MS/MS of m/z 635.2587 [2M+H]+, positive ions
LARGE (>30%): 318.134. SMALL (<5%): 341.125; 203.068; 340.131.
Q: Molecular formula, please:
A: C17H19NO5
Q: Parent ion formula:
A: C34H39N2O10+
Q: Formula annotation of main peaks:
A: 318.134 C17H20NO5+; 203.068 C12H11O3+
Q: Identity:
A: (2R)-1-[2-(2,3-dihydro-1,4-benzodioxin-6-yl)cyclopropanecarbonyl]pyrrolidine-2-carboxylic acid
Q: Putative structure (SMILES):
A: O=C(O)C1CCCN1C(=O)C1CC1c1ccc2c(c1)OCCO2
Q: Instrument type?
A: Bruker timsTOF Pro 2
Q: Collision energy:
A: 20 eV
Q: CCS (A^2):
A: 244.2
